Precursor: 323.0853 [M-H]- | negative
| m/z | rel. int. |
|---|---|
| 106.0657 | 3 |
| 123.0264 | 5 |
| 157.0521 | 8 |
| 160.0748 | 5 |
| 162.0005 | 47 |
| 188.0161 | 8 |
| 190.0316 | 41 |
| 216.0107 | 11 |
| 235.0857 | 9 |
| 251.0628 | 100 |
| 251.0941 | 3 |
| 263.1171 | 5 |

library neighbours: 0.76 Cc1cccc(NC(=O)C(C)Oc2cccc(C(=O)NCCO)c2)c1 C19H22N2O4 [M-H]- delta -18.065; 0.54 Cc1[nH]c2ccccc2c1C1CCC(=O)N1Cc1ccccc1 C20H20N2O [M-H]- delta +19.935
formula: C18H16N2O2S
precursor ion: C18H15N2O2S-
fragments: 235.0857 C15H11N2O-; 190.0316 C10H8NOS-; 162.0005 C8H4NOS-
smiles: Cc1ccc(N2C(=O)CCSC23C(=O)Nc2ccccc23)cc1
instrument: Orbitrap ID-X
collision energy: 30% (normalized)
